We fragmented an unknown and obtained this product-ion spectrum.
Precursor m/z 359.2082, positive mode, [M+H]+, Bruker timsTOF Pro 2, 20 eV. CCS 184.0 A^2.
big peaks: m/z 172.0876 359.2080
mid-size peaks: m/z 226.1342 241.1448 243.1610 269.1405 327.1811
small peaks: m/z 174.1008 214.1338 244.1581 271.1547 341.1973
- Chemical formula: C19H26N4O3
- Putative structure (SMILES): COCC(C)(O)C(=O)N1Cc2cnn(-c3ccccn3)c2CC(C)(C)C1
